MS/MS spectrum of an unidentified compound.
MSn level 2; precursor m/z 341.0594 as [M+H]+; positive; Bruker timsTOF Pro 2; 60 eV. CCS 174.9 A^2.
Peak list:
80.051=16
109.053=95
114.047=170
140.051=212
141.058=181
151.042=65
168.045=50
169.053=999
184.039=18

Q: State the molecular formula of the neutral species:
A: C17H12N2O4S
Q: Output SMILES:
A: c12ccc(S(=O)(=O)Nc3ccccc3O)c3cccc(c13)C(=O)N2
